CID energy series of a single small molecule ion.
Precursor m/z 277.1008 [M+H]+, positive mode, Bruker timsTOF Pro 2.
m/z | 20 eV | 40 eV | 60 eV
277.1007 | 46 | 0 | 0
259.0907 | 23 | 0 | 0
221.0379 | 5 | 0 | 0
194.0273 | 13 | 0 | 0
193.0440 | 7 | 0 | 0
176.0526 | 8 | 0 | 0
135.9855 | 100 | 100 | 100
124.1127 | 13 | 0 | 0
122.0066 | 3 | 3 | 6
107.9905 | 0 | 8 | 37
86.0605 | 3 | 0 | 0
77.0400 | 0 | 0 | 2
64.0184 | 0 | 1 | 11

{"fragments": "259.0907 C14H15N2OS+, 194.0273 C9H8NO2S+, 135.9855 C6H2NOS+, 124.1127 C8H14N+, 107.9905 C5H2NS+, 64.0184 C4H2N+", "formula": "C14H16N2O2S", "name": "5-(2-cyclopropyl-6-methylmorpholine-4-carbonyl)thiophene-2-carbonitrile", "smiles": "CC1CN(C(=O)c2ccc(C#N)s2)CC(C2CC2)O1"}
